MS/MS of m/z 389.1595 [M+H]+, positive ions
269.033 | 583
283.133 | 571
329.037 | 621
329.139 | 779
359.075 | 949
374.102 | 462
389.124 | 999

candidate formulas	C21H24O7 (+0.1 ppm), C13H26ClFN4O6 (-0.7 ppm), C18H24N6S2 (+4.7 ppm); 60 CHNOPSFCl formulas within 5 ppm
formula	C21H24O7
instrument	Orbitrap ID-X
collision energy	NCE 30%
